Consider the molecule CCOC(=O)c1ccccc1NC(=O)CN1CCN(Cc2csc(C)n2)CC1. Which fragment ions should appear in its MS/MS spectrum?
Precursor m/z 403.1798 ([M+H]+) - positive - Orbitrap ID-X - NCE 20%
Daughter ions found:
(210.1059 100%)
(403.1796 78%)
(98.0837 6%)
